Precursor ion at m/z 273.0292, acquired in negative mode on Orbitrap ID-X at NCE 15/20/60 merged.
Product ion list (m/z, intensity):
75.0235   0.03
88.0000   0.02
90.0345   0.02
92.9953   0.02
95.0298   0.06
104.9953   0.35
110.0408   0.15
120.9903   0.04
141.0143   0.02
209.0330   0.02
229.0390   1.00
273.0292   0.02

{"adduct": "[M-H]-", "formula": "C11H6F4N2O2", "smiles": "O=C(O)c1cnn(-c2ccccc2F)c1C(F)(F)F", "name": "1-(2-fluorophenyl)-5-(trifluoromethyl)-1H-pyrazole-4-carboxylic acid"}
